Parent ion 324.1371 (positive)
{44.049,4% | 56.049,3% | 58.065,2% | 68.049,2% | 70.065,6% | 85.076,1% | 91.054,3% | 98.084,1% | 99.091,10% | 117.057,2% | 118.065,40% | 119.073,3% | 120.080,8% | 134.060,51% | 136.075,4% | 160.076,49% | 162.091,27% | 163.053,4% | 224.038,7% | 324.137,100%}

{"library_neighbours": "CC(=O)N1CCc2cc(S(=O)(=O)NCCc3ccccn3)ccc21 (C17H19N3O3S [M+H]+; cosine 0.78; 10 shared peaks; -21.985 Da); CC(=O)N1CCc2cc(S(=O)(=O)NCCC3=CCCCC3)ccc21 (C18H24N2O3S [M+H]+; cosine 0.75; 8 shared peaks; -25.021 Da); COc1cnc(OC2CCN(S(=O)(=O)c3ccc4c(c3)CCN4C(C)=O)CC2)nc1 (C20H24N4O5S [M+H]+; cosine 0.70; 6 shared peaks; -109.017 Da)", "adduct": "[M+H]+", "candidate_formulas": "C15H21N3O3S (-1.7 ppm), C10H21F4N3O2S (+2.4 ppm), C16H22NO4P (+3.6 ppm); 19 CHNOPSFCl formulas within 5 ppm", "formula": "C15H21N3O3S", "fragments": "224.038 C10H10NO3S+, 162.091 C10H12NO+, 160.076 C10H10NO+, 134.060 C8H8NO+, 120.080 C8H10N+, 118.065 C8H8N+, 99.091 C5H11N2+, 70.065 C4H8N+", "smiles": "O=S(=O)(c1ccc2c(c1)CCN2C(C)=O)N1CCCNCC1", "instrument": "Orbitrap ID-X", "collision_energy": "stepped or merged NCE 15/20/60"}
